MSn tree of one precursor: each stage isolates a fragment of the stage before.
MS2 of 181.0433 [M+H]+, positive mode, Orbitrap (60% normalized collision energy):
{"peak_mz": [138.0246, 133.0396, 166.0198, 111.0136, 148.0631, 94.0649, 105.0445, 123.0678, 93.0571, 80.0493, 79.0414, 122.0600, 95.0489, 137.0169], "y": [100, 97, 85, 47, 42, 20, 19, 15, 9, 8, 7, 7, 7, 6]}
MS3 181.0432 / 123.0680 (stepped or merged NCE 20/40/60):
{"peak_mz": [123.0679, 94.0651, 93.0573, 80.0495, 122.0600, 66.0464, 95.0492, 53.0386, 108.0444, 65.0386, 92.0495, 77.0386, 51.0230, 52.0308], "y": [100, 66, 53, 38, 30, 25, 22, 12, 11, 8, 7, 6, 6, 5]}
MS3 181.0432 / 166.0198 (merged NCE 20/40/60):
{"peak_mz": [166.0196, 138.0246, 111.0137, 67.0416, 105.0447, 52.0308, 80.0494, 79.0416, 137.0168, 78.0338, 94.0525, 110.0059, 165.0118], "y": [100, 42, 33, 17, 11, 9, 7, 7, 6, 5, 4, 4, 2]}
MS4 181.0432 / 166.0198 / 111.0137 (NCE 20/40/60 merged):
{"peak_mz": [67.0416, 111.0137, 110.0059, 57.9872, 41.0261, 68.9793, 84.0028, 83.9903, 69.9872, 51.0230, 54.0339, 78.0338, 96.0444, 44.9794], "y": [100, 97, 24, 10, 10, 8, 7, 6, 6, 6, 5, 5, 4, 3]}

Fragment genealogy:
C8H9N2OS+, minus CH3 gives C7H6N2OS+, minus C2HNO gives C5H5NS+
1. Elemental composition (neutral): C8H8N2OS
2. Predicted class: Organoheterocyclic compounds / Benzimidazoles
3. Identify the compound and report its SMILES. COc1ccc2[nH]c(=S)[nH]c2c1
